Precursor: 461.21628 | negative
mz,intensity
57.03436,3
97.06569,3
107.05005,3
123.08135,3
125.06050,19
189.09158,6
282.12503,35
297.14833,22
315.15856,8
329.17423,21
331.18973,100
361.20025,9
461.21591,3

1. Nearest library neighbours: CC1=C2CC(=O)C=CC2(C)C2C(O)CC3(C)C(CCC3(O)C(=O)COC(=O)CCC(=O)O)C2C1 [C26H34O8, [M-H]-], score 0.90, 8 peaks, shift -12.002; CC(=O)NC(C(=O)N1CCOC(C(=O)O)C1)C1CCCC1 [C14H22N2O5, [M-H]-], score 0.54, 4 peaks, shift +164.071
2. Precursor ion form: [M-H]-
3. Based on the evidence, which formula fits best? C25H34O8
4. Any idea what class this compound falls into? Lipids and lipid-like molecules > Steroids and steroid derivatives > Pregnane steroids
5. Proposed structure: CC12CCC(=O)C=C1CCC1C2C(O)CC2(C)C1CCC2(O)C(=O)COC(=O)CCC(=O)O
6. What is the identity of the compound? hydrocortisone hemisuccinate
7. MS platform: Orbitrap ID-X, MSn scans merged into one pseudo-MS2
8. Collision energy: NCE 15/20/40/60 merged
